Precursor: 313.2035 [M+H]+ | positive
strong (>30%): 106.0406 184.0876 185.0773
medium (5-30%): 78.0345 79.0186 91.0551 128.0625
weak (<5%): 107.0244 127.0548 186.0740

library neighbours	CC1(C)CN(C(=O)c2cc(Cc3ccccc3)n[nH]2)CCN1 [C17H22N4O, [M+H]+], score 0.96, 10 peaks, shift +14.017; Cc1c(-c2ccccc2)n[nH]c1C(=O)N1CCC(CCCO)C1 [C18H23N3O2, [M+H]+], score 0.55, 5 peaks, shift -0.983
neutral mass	312.1950
formula	C18H24N4O
fragments	184.0876 C11H10N3+, 106.0406 C5H4N3+, 91.0551 C7H7+, 79.0186 C5H3O+, 78.0345 C5H4N+
smiles	CN1CCN(C(=O)c2cc(Cc3ccccc3)n[nH]2)C(C)(C)C1
instrument	Bruker timsTOF Pro 2
collision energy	60 eV
